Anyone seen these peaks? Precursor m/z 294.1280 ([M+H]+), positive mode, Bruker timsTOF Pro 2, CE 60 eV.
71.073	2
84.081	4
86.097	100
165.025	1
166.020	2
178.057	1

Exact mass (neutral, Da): 293.1198
Which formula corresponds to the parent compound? C14H19N3O2S
Fragment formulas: 86.097 C5H12N+; 84.081 C5H10N+
Top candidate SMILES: COc1ccc2nc(NC(=O)C(C)(C)N(C)C)sc2c1
